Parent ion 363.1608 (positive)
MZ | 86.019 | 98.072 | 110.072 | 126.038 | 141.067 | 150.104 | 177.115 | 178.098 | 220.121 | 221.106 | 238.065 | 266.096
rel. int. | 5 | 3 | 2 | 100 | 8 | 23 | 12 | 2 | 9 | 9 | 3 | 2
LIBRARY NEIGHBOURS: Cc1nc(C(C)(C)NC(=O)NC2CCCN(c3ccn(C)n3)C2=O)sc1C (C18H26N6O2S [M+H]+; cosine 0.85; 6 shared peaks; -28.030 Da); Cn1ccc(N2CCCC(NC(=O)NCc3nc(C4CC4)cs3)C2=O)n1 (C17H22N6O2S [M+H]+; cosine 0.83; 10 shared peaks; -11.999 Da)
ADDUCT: [M+H]+
CANDIDATE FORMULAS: C17H28Cl2N2O2 (+2.0 ppm), C16H22N6O2S (+2.8 ppm), C20H26O4S (-4.6 ppm), C11H23ClN10S (+5.2 ppm); 83 CHNOPSFCl formulas within 10 ppm
FORMULA: C16H22N6O2S
FRAGMENTS: 238.065 C10H12N3O2S+, 220.121 C10H14N5O+, 177.115 C9H13N4+, 150.104 C8H12N3+, 141.067 C6H9N2O2+, 126.038 C6H8NS+
GROUPS: lactam; urea; pyrazole; thiazole
NAME: 3-[(4,5-dimethyl-1,3-thiazol-2-yl)methyl]-1-[1-(1-methyl-1H-pyrazol-3-yl)-2-oxopiperidin-3-yl]urea
SMILES: Cc1nc(CNC(=O)NC2CCCN(c3ccn(C)n3)C2=O)sc1C
INSTRUMENT: Bruker timsTOF Pro 2
COLLISION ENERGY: 40 eV
CCS: 176.2
